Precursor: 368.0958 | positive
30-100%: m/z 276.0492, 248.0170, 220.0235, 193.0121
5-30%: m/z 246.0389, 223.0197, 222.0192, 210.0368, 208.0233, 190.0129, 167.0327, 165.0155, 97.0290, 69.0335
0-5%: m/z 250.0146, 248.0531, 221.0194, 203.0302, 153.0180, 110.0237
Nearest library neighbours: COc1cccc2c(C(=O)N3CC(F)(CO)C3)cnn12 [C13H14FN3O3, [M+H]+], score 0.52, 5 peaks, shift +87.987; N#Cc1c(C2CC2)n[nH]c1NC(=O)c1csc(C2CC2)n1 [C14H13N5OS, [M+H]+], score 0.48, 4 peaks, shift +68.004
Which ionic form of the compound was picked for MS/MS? [M+H]+
Mass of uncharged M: 367.0890
Empirical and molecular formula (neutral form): C17H18FNO5S
Assign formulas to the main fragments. 276.0492 C14H11FNO2S+, 248.0170 C12H7FNO2S+, 246.0389 C13H9FNOS+, 208.0233 C10H7FNOS+, 193.0121 C10H6FOS+, 167.0327 C9H8FS+, 165.0155 C9H6FS+, 69.0335 C4H5O+
Output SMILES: COCc1c(C(=O)NC2(C(=O)OC)CCOC2)sc2cccc(F)c12
Instrument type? Bruker timsTOF Pro 2
CE: 40 eV
CCS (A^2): 178.2
